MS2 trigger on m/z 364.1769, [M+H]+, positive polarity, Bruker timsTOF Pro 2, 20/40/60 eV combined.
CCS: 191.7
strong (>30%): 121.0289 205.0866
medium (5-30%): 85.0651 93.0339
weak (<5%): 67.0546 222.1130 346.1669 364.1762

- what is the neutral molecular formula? C19H25NO6
- Annotated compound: 2-(4-{4-[(oxolan-2-yl)methoxy]benzamido}oxan-4-yl)acetic acid
- Candidate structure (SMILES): O=C(O)CC1(NC(=O)c2ccc(OCC3CCCO3)cc2)CCOCC1
